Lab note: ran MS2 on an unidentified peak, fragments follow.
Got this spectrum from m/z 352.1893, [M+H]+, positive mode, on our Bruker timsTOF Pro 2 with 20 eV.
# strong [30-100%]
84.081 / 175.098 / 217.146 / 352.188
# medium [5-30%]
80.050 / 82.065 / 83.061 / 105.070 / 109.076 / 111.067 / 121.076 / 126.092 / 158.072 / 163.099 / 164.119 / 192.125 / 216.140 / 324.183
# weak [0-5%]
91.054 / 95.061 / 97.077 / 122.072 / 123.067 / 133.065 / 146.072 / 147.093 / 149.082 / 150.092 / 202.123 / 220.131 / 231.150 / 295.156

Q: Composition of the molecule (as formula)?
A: C18H21N7O
Q: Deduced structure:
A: O=C(CCc1ccccc1)N1CCC(Nc2ccc3nnnn3n2)CC1
Q: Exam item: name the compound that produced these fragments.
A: 3-phenyl-1-[4-({[1,2,3,4]tetrazolo[1,5-b]pyridazin-6-yl}amino)piperidin-1-yl]propan-1-one
